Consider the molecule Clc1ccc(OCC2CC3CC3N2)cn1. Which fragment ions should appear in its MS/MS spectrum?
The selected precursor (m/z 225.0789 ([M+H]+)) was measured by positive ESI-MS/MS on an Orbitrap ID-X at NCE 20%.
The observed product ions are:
strong (>30%): 96.080 225.079
medium (5-30%): 79.054 130.005
weak (<5%): 67.054 68.049 94.065
